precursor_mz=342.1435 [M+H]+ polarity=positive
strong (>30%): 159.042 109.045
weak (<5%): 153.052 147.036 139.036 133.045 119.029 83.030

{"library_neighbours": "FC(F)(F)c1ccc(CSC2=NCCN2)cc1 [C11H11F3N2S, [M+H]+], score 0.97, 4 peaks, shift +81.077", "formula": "C16H18F3N3O2", "fragments": "159.042 C8H6F3+, 139.036 C8H5F2+, 119.029 C8H4F+, 109.045 C7H6F+", "rdbe": "8", "name": "N-[1-(1,2,4-oxadiazol-3-yl)ethyl]-2-{[4-(trifluoromethyl)phenyl]methyl}butanamide", "smiles": "CCC(Cc1ccc(C(F)(F)F)cc1)C(=O)NC(C)c1ncon1", "instrument": "Bruker timsTOF Pro 2", "collision_energy": "60 eV", "ccs": "169.7"}
